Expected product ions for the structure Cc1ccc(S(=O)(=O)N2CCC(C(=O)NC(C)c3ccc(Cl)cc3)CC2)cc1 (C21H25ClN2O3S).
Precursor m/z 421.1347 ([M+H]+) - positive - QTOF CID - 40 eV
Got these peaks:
mz	I(rel)
77.0387	0.03
82.0652	0.04
91.0542	0.11
103.0543	0.25
139.0311	1.00
155.0163	0.35
184.0428	0.29
238.0895	0.17
266.0849	0.06
